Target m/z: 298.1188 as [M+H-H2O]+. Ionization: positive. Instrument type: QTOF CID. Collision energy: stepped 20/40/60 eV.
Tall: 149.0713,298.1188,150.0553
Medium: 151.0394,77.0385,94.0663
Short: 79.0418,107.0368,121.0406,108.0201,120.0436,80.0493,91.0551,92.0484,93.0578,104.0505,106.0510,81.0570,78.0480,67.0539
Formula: C16H17N3O4
Groups: carboxylic acid; amide; methoxy; benzene ring; pyrazole
Smiles: OC(=O)c1ccc(NC(=O)c2n[nH]c3c2CCCC3)cc1OC
Name: 2-methoxy-4-(4,5,6,7-tetrahydro-1H-indazole-3-amido)benzoic acid
